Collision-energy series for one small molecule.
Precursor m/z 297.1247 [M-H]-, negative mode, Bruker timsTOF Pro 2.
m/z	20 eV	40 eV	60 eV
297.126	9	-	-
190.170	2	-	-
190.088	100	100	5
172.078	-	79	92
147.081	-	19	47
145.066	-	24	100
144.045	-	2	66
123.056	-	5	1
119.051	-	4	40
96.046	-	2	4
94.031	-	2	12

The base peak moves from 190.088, C11H12NO2-, at the lowest energy to 145.066, C10H9O-, at the highest.
- Major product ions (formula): 190.088 C11H12NO2-, 172.078 C11H10NO-, 147.081 C10H11O-, 145.066 C10H9O-, 144.045 C9H6NO-, 119.051 C8H7O-, 94.031 C5H4NO-
- Neutral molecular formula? C17H18N2O3
- What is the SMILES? O=C(NCc1ccc(O)nc1)c1ccc2c(c1O)CCCC2
